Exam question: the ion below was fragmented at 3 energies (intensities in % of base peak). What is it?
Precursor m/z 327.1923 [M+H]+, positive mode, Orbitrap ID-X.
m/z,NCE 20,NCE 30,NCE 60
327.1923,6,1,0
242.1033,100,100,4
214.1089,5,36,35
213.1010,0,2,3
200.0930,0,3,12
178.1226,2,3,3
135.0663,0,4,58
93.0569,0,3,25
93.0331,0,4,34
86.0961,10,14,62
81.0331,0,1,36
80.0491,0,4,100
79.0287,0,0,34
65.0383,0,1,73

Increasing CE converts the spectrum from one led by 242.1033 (C12H12N5O+) to one led by 80.0491 (C5H6N+).
Key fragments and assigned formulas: 242.1033 C12H12N5O+, 214.1089 C11H12N5+, 200.0930 C10H10N5+, 135.0663 C6H7N4+, 93.0569 C6H7N+, 93.0331 C6H5O+, 86.0961 C5H12N+, 81.0331 C5H5O+
Which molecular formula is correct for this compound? C17H22N6O
Compound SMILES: Cc1nnc2ccc(NCC(c3ccco3)N3CCCCC3)nn12
